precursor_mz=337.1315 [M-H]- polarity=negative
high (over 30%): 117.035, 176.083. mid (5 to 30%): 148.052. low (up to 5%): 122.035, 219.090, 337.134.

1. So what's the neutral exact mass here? 338.1379
2. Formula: C18H18N4O3
3. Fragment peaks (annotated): 176.083 C9H10N3O-; 148.052 C7H6N3O-; 122.035 C5H4N3O-; 117.035 C8H5O-
4. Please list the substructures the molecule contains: amide; benzene ring; piperidine; furan
5. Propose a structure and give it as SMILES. O=C(NC1CCCN(c2ncc[nH]c2=O)C1)c1cc2ccccc2o1
6. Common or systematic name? N-[1-(3-oxo-3,4-dihydropyrazin-2-yl)piperidin-3-yl]-1-benzofuran-2-carboxamide
7. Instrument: Bruker timsTOF Pro 2
8. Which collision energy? 40 eV
9. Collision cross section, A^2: 182.9
